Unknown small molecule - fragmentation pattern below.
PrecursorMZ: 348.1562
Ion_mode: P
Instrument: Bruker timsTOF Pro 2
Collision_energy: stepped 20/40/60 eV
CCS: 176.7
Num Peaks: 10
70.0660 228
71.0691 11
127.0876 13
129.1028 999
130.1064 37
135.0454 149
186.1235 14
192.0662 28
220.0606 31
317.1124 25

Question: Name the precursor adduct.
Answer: [M+H]+
Question: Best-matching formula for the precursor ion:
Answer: C17H22N3O5+
Question: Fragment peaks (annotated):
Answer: 220.0606 C11H10NO4+; 135.0454 C8H7O2+; 129.1028 C6H13N2O+; 70.0660 C4H8N+
Question: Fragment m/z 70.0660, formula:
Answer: C4H8N+
Question: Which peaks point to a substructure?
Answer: 70.0660 = pyrrolinium (proline/pyrrolidine immonium)
Question: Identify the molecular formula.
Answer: C17H21N3O5
Question: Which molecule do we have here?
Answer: 3-[({2-[2-(methylcarbamoyl)pyrrolidin-1-yl]-2-oxoethyl}carbamoyl)methyl]benzoic acid
Question: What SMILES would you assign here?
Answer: C1CCN(C(=O)CNC(=O)Cc2cccc(C(=O)O)c2)C1C(=O)NC
